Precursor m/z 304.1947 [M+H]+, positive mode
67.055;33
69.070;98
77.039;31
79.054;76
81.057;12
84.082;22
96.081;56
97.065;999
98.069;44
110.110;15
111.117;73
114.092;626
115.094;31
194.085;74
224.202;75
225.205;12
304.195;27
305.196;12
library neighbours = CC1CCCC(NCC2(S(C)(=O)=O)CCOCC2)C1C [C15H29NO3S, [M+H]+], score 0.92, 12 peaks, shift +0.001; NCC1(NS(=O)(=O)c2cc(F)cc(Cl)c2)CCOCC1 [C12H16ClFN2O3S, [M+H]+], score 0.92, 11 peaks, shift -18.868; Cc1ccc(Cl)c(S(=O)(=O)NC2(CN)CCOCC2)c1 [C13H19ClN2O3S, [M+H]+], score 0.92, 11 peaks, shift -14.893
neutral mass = 303.1868
formula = C15H29NO3S
fragments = 114.092 C6H12NO+; 97.065 C6H9O+; 69.070 C5H9+
smiles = CC1CCC(NCC2(S(C)(=O)=O)CCOCC2)CC1C
instrument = Bruker timsTOF Pro 2
collision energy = 40 eV
ccs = 174.5
